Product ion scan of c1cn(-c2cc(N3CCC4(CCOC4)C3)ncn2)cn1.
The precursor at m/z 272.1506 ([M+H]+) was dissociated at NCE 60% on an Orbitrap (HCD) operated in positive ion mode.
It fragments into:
m=174.0774;h=999 "C8H8N5+"
m=69.0446;h=718 "C3H5N2+"
m=97.0646;h=692 "C6H9O+"
m=272.1505;h=570 "C14H18N5O+"
m=69.0697;h=506 "C5H9+"
m=147.0915;h=380
m=147.0663;h=370 "C7H7N4+"
m=81.0697;h=272 "C6H9+"
m=95.0602;h=256
m=79.0541;h=229 "C6H7+"
m=93.0446;h=193
m=55.0542;h=177 "C4H7+"
